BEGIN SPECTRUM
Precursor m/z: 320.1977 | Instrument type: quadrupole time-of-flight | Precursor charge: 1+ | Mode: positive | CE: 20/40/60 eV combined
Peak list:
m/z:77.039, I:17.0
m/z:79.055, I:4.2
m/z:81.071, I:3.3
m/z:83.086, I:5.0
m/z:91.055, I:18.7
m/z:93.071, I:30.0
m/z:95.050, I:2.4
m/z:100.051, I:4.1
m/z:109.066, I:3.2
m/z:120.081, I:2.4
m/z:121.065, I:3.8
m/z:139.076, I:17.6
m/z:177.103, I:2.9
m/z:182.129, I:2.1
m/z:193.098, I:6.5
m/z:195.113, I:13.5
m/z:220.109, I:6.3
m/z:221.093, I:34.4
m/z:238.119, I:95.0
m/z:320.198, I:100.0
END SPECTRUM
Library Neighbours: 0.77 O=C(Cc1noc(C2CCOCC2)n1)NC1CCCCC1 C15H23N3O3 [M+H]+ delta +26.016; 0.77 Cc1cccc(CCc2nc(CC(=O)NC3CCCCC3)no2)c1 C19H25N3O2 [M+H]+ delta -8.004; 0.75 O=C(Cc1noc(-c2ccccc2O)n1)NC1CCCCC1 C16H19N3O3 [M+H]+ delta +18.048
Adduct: [M+H]+
Formula: C17H25N3O3
Precursor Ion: C17H26N3O3+
Fragments: 238.119 C11H16N3O3+; 221.093 C11H13N2O3+; 93.071 C7H9+; 91.055 C7H7+; 77.039 C6H5+
Smiles: O=C(Cc1noc(C2CC23CCOCC3)n1)NC1CCCCC1
